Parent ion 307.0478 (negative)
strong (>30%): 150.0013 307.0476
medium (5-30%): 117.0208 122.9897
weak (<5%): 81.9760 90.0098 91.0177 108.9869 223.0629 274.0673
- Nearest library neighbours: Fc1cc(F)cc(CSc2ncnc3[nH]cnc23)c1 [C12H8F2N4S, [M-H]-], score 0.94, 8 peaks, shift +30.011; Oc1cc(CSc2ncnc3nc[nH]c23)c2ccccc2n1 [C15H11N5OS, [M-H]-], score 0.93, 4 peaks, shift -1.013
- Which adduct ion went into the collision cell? [M-H]-
- So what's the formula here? C13H10F2N4OS
- Main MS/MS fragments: 117.0208 C5HN4-
- Any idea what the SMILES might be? FC(F)Oc1ccc(CSc2ncnc3[nH]cnc23)cc1
- Instrument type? Bruker timsTOF Pro 2
- Collision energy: stepped 20/40/60 eV
- CCS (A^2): 166.6
